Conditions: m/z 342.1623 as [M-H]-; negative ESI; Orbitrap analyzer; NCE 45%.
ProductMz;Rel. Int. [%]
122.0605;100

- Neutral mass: 343.1696
- Give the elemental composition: C19H22FN3O2
- Which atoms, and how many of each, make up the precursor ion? C19H21FN3O2-
- MS2 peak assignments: 122.0605 C7H8NO-
- Identify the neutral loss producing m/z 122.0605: C12H13FN2O
- Structure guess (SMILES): Cc1ccc(O)c(NC(=O)CN2CCN(c3ccc(F)cc3)CC2)c1
